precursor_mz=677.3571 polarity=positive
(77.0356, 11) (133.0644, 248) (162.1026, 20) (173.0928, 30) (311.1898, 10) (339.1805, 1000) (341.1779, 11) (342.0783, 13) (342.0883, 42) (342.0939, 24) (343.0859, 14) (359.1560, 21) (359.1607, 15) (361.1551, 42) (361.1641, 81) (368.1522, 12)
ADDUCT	[2M+H]+
NEUTRAL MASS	338.1743
FORMULA	C19H22N4O2
RDBE	11
SMILES	O=C(NCc1nnc(C2CC2)n1C1CC1)C1OCCc2ccccc21
INSTRUMENT	Bruker timsTOF Pro 2
COLLISION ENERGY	20/40/60 eV combined
CCS	250.5
